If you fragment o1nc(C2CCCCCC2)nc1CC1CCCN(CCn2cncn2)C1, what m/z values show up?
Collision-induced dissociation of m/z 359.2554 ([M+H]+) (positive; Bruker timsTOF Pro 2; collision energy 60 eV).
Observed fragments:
M/Z        Intensity  Annotation
--------------------------------
79.055     83         C6H7+
81.071     69         C6H9+
82.066     36         C5H8N+
96.081     36         C6H10N+
108.081    39         C7H10N+
109.089    51         C7H11N+
110.097    45         C7H12N+
122.097    33         C8H12N+
123.092    30         C7H11N2+
124.113    100        C8H14N+
152.108    71
194.129    46         C10H16N3O+
Ion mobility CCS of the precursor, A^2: 187.5
